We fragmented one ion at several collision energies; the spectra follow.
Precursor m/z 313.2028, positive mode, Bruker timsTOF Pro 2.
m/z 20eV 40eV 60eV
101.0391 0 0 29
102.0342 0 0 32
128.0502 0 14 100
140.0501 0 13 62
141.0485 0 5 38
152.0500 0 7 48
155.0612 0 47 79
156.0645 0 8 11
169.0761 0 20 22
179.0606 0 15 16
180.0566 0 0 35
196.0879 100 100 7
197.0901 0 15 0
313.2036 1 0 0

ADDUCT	[M+H]+
FRAGMENTS	196.0879 C12H10N3+; 180.0566 C11H6N3+; 179.0606 C12H7N2+; 169.0761 C11H9N2+; 155.0612 C10H7N2+; 152.0500 C11H6N+; 140.0501 C10H6N+; 102.0342 C7H4N+
FORMULA	C18H24N4O
SMILES	Cn1cc(CNCC(O)C(C)(C)C)c(-c2ccc(C#N)cc2)n1
